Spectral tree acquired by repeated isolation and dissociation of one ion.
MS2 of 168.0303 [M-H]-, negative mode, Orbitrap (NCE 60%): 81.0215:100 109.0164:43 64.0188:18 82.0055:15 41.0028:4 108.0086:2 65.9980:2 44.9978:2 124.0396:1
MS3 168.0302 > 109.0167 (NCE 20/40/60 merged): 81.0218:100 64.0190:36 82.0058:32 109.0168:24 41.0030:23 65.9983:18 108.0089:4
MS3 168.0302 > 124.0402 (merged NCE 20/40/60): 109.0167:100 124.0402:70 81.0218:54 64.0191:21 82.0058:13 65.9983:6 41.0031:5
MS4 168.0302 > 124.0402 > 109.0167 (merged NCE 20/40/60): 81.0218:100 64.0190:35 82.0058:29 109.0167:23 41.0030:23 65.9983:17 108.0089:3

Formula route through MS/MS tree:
C7H6NO4- -(C2H3O2)-> C5H3NO2-
C7H6NO4- -(CO2)-> C6H6NO2- -(CH3)-> C5H3NO2-
1. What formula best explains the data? C7H7NO4
2. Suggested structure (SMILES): COc1cc[nH]c(=O)c1C(=O)O
